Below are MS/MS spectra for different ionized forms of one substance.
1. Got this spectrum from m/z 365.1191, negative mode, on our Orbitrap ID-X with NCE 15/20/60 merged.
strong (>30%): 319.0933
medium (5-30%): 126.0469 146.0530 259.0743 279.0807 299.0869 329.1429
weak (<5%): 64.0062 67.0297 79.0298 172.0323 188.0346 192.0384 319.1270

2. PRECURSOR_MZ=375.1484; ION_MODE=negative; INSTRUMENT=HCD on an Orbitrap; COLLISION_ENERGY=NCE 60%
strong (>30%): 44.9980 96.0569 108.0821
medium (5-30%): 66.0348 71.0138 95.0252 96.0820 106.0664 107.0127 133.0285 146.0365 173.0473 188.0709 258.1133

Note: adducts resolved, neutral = 330.1497 from 365.1191 as [M+Cl]-, 330.1502 from 375.1484 as [M+HCOO]-.
- Neutral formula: C14H20F2N4O3
- Label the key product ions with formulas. from the [M+Cl]- precursor, 329.1429 C14H19F2N4O3-, 146.0530 C5H6F2N3-, 126.0469 C5H5FN3-
- Top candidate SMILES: Cn1ncc(NC(=O)N2CCOC(C3CCCO3)C2)c1C(F)F
